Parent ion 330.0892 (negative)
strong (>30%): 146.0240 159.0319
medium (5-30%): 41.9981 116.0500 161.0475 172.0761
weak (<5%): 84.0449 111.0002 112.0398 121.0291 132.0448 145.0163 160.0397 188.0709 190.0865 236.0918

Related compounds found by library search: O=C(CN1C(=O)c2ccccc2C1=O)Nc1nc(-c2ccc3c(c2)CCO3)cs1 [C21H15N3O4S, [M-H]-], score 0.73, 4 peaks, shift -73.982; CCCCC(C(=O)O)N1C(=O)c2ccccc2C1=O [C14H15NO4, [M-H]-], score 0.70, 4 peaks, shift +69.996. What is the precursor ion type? [M-H]-. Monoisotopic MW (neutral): 331.0975. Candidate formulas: C16H14FN3O4 (-1.1 ppm), C11H14F5N3O3 (+2.9 ppm), C18H18ClNO3 (-3.2 ppm); 37 CHNOPSFCl formulas within 5 ppm. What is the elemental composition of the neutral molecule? C18H18ClNO3. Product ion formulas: 172.0761 C11H10NO-, 161.0475 C9H7NO2-, 146.0240 C8H4NO2-, 116.0500 C8H6N-, 41.9981 CNO-. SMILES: CCC(CO)NC(=O)c1ccccc1C(=O)c1ccc(Cl)cc1. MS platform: Orbitrap ID-X. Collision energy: NCE 60.
